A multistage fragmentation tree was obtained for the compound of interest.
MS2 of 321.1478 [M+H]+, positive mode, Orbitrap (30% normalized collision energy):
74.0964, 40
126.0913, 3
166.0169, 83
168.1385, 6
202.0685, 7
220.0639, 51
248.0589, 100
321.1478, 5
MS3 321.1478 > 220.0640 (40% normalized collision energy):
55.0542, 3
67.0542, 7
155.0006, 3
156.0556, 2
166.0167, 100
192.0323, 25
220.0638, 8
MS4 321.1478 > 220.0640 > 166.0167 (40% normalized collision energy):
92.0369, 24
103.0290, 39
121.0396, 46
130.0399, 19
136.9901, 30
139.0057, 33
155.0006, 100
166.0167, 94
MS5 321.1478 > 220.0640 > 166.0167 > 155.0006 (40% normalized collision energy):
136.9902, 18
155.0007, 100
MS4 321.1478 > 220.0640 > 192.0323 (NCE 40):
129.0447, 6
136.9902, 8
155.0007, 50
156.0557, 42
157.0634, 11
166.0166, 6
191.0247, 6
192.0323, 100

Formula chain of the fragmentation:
C16H22ClN4O+ -(C5H11NO)-> C11H11ClN3+ -(C4H6)-> C7H5ClN3+
C16H22ClN4O+ -(C5H11NO)-> C11H11ClN3+ -(C2H4)-> C9H7ClN3+
Q: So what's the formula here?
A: C16H21ClN4O
Q: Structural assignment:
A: CC(C)N(C)C(=O)C1CCN(c2ncc(C#N)cc2Cl)CC1
